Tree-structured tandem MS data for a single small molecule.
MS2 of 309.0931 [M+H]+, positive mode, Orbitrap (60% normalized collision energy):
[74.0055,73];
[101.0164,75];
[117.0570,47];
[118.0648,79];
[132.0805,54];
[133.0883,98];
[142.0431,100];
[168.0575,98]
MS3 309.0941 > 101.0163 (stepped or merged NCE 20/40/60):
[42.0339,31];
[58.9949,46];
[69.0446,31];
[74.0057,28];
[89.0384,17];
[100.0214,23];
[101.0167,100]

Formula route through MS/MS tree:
C14H18ClN4S+ -(C11H13ClN2)-> C3H5N2S+
Elemental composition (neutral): C14H17ClN4S. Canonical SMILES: Cc1nsc(N2CCN(c3cc(Cl)ccc3C)CC2)n1.
